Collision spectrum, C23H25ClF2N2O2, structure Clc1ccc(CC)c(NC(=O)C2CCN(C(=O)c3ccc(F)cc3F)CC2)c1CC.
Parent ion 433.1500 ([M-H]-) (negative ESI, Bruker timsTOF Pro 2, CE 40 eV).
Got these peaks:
strong (>30%): 93.0151 113.0209 182.0744 230.0624 433.1498
medium (5-30%): 156.0254 276.1168
weak (<5%): 73.0087 111.0250 415.1404
